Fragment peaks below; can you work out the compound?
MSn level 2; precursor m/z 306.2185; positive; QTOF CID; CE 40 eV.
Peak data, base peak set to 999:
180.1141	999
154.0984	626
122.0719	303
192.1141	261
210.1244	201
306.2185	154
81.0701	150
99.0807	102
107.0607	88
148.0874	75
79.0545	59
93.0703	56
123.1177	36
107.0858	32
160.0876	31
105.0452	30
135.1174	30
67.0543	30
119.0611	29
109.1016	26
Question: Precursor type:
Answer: [M+H]+
Question: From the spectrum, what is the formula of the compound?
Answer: C17H27N3O2
Question: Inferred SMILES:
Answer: COCc1nc(C)cc(NC2CCOC3(CCCCC3)C2)n1
